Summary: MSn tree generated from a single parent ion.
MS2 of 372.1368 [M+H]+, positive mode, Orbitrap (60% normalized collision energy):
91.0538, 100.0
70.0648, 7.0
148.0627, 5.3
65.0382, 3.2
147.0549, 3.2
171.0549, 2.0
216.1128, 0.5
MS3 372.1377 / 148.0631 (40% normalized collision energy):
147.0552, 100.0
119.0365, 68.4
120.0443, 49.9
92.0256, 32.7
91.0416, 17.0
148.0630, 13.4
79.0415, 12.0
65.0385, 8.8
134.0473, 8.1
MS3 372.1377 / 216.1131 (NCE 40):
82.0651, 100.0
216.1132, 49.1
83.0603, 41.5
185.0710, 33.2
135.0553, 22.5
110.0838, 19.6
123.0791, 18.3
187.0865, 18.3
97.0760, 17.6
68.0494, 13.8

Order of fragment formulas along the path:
C19H22N3O3S+, minus C11H14NO2S gives C8H8N2O+
C19H22N3O3S+, minus C7H8O2S gives C12H14N3O+
FORMULA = C19H21N3O3S
SMILES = CN(C1CCN(c2nc3ccccc3o2)C1)S(=O)(=O)Cc1ccccc1
NAME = N-[1-(1,3-benzoxazol-2-yl)pyrrolidin-3-yl]-N-methyl-1-phenylmethanesulfonamide
